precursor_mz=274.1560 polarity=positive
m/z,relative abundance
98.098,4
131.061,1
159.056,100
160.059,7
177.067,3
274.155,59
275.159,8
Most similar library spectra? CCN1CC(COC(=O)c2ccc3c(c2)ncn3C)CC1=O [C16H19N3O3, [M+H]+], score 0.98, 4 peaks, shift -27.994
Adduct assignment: [M+H]+
Which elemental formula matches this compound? C15H19N3O2
Deduce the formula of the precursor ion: C15H20N3O2+
Structure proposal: Cc1nc2c(C(=O)N3CCC(CO)CC3)cccc2[nH]1
Which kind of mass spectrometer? Bruker timsTOF Pro 2
CE: 20 eV
Collision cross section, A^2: 168.3
